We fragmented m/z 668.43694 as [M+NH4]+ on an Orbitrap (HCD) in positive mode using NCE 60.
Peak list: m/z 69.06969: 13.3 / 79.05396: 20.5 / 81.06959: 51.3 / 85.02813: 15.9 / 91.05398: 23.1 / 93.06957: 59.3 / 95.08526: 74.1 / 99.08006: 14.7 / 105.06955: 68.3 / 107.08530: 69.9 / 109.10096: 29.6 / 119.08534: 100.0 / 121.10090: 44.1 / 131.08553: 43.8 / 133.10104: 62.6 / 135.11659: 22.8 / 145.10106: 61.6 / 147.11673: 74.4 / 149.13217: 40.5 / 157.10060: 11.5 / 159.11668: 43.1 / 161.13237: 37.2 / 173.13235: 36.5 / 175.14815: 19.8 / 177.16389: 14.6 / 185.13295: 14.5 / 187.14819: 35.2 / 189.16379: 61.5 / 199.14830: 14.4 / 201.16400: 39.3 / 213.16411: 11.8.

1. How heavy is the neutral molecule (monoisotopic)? 650.4030
2. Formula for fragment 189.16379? C14H21+
3. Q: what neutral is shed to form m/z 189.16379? C22H41NO10
4. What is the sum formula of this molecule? C36H58O10
5. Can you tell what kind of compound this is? Terpene glycosides
6. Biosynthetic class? Terpenoids > Triterpenoids > Ursane and Taraxastane triterpenoids
7. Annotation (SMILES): C12(C)CCC3C(C)(CO)C(O)CCC3(C)C1CC=C1C3C(C(=O)OC4OC(CO)C(O)C(O)C4O)(CCC(C)C3(C)O)CCC12C
8. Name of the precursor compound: Pedunculoside
